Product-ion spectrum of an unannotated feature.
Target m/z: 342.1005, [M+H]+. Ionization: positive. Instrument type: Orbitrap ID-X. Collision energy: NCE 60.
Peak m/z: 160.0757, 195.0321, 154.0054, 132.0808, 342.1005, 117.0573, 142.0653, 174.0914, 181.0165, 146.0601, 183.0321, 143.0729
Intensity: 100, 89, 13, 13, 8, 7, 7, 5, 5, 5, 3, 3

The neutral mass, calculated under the [M+H]+ assumption, is 342.1005 - 1.0073 = 341.0932 Da.
Considering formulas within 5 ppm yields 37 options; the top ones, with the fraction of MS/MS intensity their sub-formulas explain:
C18H16ClN3O2 +0.3 ppm, 100%
C17H16N3O3P +0.9 ppm, 100%
C14H17FN3O4P -2.5 ppm, 100%
C15H17ClFN3O3 -3.0 ppm, 100%
The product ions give C18H16ClN3O2 and C17H16N3O3P the same support; formula: C18H16ClN3O2 (+0.3 ppm, RDBE 12).
Here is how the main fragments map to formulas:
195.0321 C9H8ClN2O+, loss of C9H9NO
160.0757 C10H10NO+, loss of C8H7ClN2O
154.0054 C7H5ClNO+, loss of C11H12N2O
132.0808 C9H10N+, loss of C9H7ClN2O2
117.0573 C8H7N+, loss of C10H10ClN2O2
The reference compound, O=c1cccc2n1CC1CC2CN(c2nc3ccc(Cl)cc3o2)C1, has the formula C18H16ClN3O2.
